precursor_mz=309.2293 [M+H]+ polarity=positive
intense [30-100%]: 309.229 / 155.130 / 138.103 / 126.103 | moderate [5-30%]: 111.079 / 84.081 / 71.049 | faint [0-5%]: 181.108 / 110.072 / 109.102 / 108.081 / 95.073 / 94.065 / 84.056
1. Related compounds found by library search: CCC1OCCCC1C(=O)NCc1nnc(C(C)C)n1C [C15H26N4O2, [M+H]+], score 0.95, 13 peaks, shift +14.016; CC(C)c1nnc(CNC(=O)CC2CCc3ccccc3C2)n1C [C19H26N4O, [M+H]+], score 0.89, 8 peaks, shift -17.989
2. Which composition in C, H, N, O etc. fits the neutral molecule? C16H28N4O2
3. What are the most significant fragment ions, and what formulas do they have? 155.130 C7H15N4+; 138.103 C7H12N3+; 126.103 C6H12N3+; 111.079 C7H11O+; 110.072 C5H8N3+; 84.081 C5H10N+; 71.049 C4H7O+
4. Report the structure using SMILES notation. CC(C)c1nnc(CNC(=O)C2CCCOC2C(C)C)n1C
5. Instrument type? Bruker timsTOF Pro 2
6. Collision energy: stepped 20/40/60 eV
7. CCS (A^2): 177.5
